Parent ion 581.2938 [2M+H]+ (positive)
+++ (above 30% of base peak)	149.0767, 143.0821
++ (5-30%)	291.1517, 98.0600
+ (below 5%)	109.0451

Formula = C16H19FN2O2
Precursor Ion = C32H39F2N4O4+
Groups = amide, lactam, benzene ring, aryl fluoride
Smiles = O=C1CCCC(C(=O)NC2CCCc3cc(F)ccc32)N1
Instrument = Bruker timsTOF Pro 2
Collision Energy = 40 eV
Ccs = 237.5
